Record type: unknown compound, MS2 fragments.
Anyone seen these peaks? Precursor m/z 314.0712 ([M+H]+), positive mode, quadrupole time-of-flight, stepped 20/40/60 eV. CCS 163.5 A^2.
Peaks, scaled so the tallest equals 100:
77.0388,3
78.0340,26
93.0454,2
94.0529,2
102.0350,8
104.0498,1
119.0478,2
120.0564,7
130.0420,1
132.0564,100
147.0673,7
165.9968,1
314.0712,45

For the [M+H]+ case the neutral comes to 314.0712 - 1.0073 = 313.0639 Da.
66 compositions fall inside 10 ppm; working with C14H11N5O2S (+1.8 ppm; RDBE 12).
Fragment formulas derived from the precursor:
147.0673 C7H7N4+, loss of C7H5NO2S
132.0564 C7H6N3+, loss of C7H6N2O2S
120.0564 C6H6N3+, loss of C8H6N2O2S
102.0350 C7H4N+, loss of C7H8N4O2S
77.0388 C6H5+, loss of C8H7N5O2S; phenyl
We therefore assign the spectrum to N#Cc1ccccc1S(=O)(=O)NCc1nnc2ccccn12, a compound of formula C14H11N5O2S.
